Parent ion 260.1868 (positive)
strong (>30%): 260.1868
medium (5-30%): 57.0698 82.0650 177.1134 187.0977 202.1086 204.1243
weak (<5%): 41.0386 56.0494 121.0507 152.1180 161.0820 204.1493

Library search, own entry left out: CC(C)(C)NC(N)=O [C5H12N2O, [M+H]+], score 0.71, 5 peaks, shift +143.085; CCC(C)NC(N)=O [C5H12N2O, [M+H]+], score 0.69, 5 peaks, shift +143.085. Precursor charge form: [M+H]+. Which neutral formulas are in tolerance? C14H21N5 (-0.7 ppm), C13H25NO4 (+4.5 ppm). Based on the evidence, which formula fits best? C14H21N5. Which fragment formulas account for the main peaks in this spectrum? 204.1243 C10H14N5+, 187.0977 C10H11N4+, 177.1134 C9H13N4+, 82.0650 C5H8N+, 57.0698 C4H9+. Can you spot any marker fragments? 57.0698 = butyl cation. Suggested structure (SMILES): CC(C)(C)c1ccc2nnc(C3CCNCC3)n2n1. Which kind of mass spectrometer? Orbitrap ID-X, MSn scans merged into one pseudo-MS2. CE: merged NCE 20/40/60.
